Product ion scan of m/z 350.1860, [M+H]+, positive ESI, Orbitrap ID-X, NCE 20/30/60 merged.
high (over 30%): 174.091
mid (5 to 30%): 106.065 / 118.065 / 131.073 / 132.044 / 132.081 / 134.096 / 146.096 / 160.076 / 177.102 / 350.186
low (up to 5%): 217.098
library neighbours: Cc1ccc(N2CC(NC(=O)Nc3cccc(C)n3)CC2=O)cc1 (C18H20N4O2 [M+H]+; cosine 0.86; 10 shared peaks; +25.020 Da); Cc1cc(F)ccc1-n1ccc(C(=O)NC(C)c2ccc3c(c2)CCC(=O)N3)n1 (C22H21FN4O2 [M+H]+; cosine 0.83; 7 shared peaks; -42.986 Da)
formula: C21H23N3O2
smiles: Cc1ccc(N2CC(NC(=O)N3CCCc4ccccc43)CC2=O)cc1
